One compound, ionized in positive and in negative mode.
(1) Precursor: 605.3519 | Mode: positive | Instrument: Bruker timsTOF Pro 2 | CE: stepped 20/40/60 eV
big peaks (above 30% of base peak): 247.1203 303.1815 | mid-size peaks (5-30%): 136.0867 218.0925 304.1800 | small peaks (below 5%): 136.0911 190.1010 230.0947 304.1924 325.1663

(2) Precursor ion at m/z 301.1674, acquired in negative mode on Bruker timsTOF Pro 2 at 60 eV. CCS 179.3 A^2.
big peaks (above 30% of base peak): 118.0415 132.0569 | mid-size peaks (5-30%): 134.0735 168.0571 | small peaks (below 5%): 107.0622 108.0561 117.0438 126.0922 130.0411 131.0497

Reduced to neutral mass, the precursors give 302.1723 from 605.3519 as [2M+H]+; 302.1747 from 301.1674 as [M-H]-.
{"formula": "C16H22N4O2", "fragments": "from the [M-H]- precursor, 168.0571 C10H6N3-; 134.0735 C7H8N3-; 132.0569 C7H6N3-; 118.0415 C6H4N3-", "smiles": "CC(C)(C)N1CC(C(=O)Nc2nccnc2C2CC2)CC1=O"}
